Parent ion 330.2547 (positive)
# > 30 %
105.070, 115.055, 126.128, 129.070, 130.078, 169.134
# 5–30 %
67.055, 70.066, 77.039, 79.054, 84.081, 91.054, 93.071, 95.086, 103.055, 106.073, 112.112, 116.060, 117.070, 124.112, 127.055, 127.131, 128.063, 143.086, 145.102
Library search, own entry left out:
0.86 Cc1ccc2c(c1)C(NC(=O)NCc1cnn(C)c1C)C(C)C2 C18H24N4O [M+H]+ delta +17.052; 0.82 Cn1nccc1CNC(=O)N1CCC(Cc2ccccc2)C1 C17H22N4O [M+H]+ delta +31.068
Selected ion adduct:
[M+H]+
Empirical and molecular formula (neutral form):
C20H31N3O
Ion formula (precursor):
C20H32N3O+
Deduced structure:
Cc1ccccc1C1CC(NC(=O)NCC2CCCCN(C)C2)C1
Instrument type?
Bruker timsTOF Pro 2
CE:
60 eV
CCS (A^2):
192.2
